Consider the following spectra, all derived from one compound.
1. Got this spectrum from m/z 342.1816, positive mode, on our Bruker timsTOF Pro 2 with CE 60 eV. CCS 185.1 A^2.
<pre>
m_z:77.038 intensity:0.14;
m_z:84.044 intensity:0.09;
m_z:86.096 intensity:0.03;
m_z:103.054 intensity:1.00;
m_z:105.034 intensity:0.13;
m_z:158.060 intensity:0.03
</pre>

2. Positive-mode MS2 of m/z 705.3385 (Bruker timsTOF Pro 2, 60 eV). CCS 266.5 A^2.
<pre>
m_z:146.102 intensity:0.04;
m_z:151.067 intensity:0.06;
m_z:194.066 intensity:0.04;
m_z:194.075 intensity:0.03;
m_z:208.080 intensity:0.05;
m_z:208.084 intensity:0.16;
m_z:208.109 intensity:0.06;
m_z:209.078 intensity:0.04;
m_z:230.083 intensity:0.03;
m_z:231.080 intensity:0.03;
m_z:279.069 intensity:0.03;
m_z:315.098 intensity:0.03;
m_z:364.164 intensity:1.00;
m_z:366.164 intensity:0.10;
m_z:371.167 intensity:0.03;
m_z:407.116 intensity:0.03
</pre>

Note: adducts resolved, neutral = 341.1743 from 342.1816 as [M+H]+; 341.1746 from 705.3385 as [2M+Na]+.
Question: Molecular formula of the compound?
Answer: C19H23N3O3
Question: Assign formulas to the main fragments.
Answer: from the [M+H]+ precursor, 158.060 C10H8NO+, 105.034 C7H5O+, 86.096 C5H12N+, 84.044 C4H6NO+, 77.038 C6H5+
Question: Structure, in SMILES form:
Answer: CC(C)CN1CC(C(=O)NCc2ncc(-c3ccccc3)o2)CC1=O
